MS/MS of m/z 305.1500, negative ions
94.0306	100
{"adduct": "[M-H]-", "formula": "C16H22N2O4", "fragments": "94.0306 C5H4NO-", "groups": "carboxylic acid, amide, pyridine, piperidine", "smiles": "N1(C(=O)CCn2ccccc2=O)CCCCC1CCC(=O)O", "name": "3-{1-[3-(2-oxo-1,2-dihydropyridin-1-yl)propanoyl]piperidin-2-yl}propanoic acid", "instrument": "Bruker timsTOF Pro 2", "collision_energy": "60 eV", "ccs": "174.4"}
